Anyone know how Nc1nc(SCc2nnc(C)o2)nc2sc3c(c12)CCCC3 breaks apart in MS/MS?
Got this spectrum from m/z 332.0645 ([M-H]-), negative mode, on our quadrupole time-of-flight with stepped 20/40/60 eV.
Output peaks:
142.041 4
150.038 9
174.013 37
176.042 15
202.045 100
236.032 31
248.032 3
274.035 27
332.065 92
